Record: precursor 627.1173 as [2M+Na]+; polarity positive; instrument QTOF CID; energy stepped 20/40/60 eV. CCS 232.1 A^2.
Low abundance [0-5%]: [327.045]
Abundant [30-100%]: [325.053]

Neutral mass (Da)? 302.0638
Proposed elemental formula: C14H11FN4OS
Precursor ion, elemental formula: C28H22F2N8NaO2S2+
